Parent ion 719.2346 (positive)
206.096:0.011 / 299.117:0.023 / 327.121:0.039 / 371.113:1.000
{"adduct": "[2M+Na]+", "formula": "C19H16N4O3", "precursor_ion": "C38H32N8NaO6+", "fragments": "371.113 C19H16N4NaO3+, 327.121 C18H16N4NaO+", "name": "5-(furan-2-yl)-3-({1-phenyl-1H,4H,5H,6H-cyclopenta[c]pyrazol-3-yl}methyl)-2,3-dihydro-1,3,4-oxadiazol-2-one", "smiles": "O=c1oc(-c2ccco2)nn1Cc1nn(-c2ccccc2)c2c1CCC2", "instrument": "Bruker timsTOF Pro 2", "collision_energy": "40 eV", "ccs": "259.7"}
